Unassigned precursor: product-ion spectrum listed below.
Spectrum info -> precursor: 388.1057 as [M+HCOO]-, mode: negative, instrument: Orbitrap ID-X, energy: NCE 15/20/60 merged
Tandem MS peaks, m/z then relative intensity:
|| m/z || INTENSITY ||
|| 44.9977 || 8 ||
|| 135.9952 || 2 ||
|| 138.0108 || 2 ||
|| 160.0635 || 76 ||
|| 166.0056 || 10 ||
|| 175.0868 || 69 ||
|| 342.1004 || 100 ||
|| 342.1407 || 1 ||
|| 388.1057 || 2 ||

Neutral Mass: 343.1088
Precursor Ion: C19H19ClN3O4-
Fragments: 342.1004 C18H17ClN3O2-; 175.0868 C10H11N2O-
Neutral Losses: CH2O2 (formic acid from the adduct) to 342.1004
Formula: C18H18ClN3O2
Rdbe: 11
Groups: lactam, urea, benzene ring, aryl chloride
Smiles: CN1C(=O)CCc2cc(NC(=O)NCc3ccc(Cl)cc3)ccc21
